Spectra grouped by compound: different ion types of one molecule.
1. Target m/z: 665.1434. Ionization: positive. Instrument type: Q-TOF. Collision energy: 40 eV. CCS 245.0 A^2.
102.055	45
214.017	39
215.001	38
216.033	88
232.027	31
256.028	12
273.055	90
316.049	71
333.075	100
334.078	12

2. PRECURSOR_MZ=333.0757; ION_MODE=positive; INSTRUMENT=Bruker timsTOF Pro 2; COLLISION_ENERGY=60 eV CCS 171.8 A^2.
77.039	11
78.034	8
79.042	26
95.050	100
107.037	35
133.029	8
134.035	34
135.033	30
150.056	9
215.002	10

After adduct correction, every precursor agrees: 332.0681 from 665.1434 as [2M+H]+; 332.0684 from 333.0757 as [M+H]+.
Formula	C12H16N2O7S
Fragments	from the [M+H]+ precursor, 150.056 C8H8NO2+; 134.035 C8H6O2+; 133.029 C8H5O2+; 107.037 C6H5NO+; 77.039 C6H5+
Smiles	COC(=O)C(CO)NS(=O)(=O)c1ccc(OC)c(C(N)=O)c1
